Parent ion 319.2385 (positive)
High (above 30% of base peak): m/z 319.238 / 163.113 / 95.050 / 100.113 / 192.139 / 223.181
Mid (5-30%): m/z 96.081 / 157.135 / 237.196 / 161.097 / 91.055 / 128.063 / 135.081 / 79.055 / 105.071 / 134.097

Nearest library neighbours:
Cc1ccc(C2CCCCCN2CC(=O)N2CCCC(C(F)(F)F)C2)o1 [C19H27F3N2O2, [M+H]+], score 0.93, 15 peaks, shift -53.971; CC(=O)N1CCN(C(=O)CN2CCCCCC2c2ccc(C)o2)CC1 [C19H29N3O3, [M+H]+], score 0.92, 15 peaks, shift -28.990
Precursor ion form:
[M+H]+
So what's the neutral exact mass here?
318.2307
Formulas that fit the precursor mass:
C19H30N2O2 (+1.6 ppm), C16H31FN2O3 (-2.0 ppm), C14H31ClN6 (+4.2 ppm), C12H27FN8O (+6.4 ppm), C17H29F3N2 (+9.2 ppm); 11 CHNOPSFCl formulas within 10 ppm
What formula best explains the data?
C19H30N2O2
Assigned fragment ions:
163.113 C11H15O+, 100.113 C6H14N+, 95.050 C6H7O+
Deduced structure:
O=C(CN1CCCCCC1c1ccc(C)o1)N1CCCC(C)C1
Which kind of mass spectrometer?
Bruker timsTOF Pro 2
Energy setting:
stepped 20/40/60 eV
Collision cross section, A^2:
179.4
